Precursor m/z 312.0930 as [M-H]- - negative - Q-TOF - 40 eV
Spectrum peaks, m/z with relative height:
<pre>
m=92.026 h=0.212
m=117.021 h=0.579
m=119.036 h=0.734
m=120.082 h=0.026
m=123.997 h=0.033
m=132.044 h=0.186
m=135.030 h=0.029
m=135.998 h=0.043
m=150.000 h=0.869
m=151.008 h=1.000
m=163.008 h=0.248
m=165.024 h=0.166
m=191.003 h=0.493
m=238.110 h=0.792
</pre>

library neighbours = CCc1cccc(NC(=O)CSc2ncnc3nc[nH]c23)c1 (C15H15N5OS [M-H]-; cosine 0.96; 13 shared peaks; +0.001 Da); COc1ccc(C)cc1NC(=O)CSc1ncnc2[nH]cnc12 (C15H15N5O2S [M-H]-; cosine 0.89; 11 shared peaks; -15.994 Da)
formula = C15H15N5OS
precursor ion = C15H14N5OS-
fragments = 191.003 C7H3N4OS-; 165.024 C6H5N4S-; 163.008 C6H3N4S-; 151.008 C5H3N4S-; 135.998 C5H2N3S-; 132.044 C8H6NO-; 119.036 C5H3N4-; 117.021 C5HN4-
smiles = Cc1cc(C)cc(NC(=O)CSc2ncnc3nc[nH]c23)c1
